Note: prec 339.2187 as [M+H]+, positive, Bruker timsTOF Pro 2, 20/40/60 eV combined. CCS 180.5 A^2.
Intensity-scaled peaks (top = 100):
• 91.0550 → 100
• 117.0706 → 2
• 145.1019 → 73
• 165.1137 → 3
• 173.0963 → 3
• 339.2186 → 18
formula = C20H26N4O
smiles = Cn1cc(N2CCN(C(=O)C3(Cc4ccccc4)CCC3)CC2)cn1
